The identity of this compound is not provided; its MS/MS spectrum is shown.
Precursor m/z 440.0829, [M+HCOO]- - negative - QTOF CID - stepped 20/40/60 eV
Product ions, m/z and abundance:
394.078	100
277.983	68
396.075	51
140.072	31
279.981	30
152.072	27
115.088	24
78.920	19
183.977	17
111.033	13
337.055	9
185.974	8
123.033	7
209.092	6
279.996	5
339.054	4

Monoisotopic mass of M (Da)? 395.0845. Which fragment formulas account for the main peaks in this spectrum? 394.078 C17H21BrN3O3-; 277.983 C12H9BrNO2-; 140.072 C7H10NO2-. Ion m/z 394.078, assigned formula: C17H21BrN3O3-. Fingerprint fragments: 78.920 = bromide. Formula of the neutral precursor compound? C17H22BrN3O3. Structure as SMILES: CCN(CC(=O)NC)C(=O)C1CC(=O)N(c2ccc(Br)c(C)c2)C1.
